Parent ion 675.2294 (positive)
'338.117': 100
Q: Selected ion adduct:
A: [2M+H]+
Q: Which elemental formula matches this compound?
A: C15H19N3O4S
Q: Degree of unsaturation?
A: 8
Q: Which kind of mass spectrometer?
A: Bruker timsTOF Pro 2
Q: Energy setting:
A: 20 eV
Q: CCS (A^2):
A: 240.3
